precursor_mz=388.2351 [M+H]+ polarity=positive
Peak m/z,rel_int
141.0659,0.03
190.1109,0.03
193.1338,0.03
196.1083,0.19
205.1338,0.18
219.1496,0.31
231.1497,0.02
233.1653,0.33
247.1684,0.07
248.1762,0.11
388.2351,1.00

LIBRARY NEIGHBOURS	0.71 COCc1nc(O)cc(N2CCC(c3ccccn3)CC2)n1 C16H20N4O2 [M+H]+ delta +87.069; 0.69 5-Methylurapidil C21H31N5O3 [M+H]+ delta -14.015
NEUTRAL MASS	387.2270
FORMULA	C20H29N5O3
FRAGMENTS	233.1653 C14H21N2O+, 219.1496 C13H19N2O+, 196.1083 C9H14N3O2+
RDBE	9
SMILES	COc1ccccc1N1CCN(CCCNc2cc(=O)n(C)c(=O)n2C)CC1
NAME	urapidil
INSTRUMENT	Orbitrap ID-X
COLLISION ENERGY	20% (normalized)
